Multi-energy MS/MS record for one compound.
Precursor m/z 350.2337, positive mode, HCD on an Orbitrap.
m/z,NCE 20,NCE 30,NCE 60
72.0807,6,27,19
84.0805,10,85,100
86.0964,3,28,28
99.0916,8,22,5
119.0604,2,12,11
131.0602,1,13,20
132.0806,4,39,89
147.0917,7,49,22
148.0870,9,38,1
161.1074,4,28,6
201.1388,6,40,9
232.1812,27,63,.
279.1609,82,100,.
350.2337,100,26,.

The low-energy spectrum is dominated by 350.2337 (C21H28N5+), the high-energy spectrum by 84.0805 (C5H10N+).
By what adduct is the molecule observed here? [M+H]+
Determine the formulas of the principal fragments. 279.1609 C17H19N4+; 232.1812 C14H22N3+; 201.1388 C13H17N2+; 161.1074 C10H13N2+; 148.0870 C8H10N3+; 147.0917 C9H11N2+; 132.0806 C9H10N+; 131.0602 C8H7N2+
Neutral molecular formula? C21H27N5
Which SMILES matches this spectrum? NCCCCN(Cc1nc2ccccc2[nH]1)C1CCCc2cccnc21
